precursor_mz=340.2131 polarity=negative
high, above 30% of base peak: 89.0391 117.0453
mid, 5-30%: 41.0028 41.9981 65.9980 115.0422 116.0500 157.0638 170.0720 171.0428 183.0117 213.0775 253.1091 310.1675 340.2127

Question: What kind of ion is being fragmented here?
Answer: [M-H]-
Question: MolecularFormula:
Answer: C19H27N5O
Question: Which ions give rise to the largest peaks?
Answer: 253.1091 C14H13N4O-; 213.0775 C11H9N4O-; 171.0428 C9H5N3O-; 41.9981 CNO-; 41.0028 C2HO-
Question: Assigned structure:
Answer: CC(C)N(C)CC1CCN(C(=O)c2n[nH]nc2-c2ccccc2)CC1
Question: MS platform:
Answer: Orbitrap ID-X
Question: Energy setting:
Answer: NCE 60%
